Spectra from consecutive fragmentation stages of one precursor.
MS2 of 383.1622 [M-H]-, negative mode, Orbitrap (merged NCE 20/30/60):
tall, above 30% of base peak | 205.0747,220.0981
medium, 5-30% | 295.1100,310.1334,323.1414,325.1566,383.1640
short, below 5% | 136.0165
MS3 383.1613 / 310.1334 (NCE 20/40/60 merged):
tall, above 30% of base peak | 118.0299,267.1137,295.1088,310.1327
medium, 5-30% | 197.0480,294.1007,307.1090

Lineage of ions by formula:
C21H23N2O5-, minus C3H5O2 gives C18H18N2O3-
FORMULA: C21H24N2O5
SMILES: COc1ccc(NC(=O)COc2ccc(C(=O)N3CCCC3)cc2OC)cc1
